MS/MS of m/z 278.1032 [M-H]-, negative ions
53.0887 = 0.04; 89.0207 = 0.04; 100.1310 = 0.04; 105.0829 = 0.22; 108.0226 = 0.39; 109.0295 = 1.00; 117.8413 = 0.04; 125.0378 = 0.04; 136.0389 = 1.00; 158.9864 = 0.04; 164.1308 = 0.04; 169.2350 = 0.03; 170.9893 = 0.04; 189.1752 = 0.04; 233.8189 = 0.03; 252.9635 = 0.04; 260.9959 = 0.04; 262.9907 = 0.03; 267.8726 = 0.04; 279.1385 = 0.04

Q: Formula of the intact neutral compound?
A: C14H17NO5
Q: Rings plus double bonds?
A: 7
Q: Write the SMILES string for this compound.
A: COc1cccc(CNC(=O)C2CC2C(=O)O)c1OC
Q: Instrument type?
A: Bruker timsTOF Pro 2
Q: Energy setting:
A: 60 eV
Q: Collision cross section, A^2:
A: 176.0
